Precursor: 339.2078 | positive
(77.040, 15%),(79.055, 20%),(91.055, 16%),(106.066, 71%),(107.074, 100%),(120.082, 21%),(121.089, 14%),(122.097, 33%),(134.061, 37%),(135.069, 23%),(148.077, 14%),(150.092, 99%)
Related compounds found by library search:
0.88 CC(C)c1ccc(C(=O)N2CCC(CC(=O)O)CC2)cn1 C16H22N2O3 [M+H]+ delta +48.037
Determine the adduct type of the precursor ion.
[M+H]+
Which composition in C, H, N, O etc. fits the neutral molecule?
C21H26N2O2
Identified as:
[(3R,4R)-4-phenyl-1-[6-(propan-2-yl)pyridine-3-carbonyl]piperidin-3-yl]methanol
Annotated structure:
CC(C)c1ccc(C(=O)N2CCC(c3ccccc3)C(CO)C2)cn1
Which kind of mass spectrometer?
Bruker timsTOF Pro 2
Energy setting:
60 eV
CCS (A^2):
188.9
